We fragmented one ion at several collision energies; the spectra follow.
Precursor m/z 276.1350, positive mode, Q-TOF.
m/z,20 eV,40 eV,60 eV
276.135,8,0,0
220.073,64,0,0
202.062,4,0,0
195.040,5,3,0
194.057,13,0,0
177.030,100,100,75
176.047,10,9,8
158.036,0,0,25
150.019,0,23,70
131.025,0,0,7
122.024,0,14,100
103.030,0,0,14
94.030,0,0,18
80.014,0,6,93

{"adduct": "[M+H]+", "fragments": "220.073 C10H10N3O3+, 194.057 C8H8N3O3+, 177.030 C8H5N2O3+, 158.036 C8H4N3O+, 103.030 C6H3N2+", "formula": "C14H17N3O3", "smiles": "Cc1oc2nc[nH]c(=O)c2c1C(=O)NC(C)CC1CC1"}
